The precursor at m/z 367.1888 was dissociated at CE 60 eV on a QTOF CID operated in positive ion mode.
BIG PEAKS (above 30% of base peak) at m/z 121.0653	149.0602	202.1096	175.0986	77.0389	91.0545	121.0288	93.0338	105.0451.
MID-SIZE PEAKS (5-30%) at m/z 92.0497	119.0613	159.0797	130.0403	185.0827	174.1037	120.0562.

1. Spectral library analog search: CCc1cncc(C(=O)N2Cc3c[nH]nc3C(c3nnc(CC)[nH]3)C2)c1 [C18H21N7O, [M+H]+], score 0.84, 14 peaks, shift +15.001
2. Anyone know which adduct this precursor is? [M+H]+
3. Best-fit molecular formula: C19H22N6O2
4. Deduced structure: CCOc1cccc(C(=O)N2Cc3c[nH]nc3C(c3nnc(CC)[nH]3)C2)c1
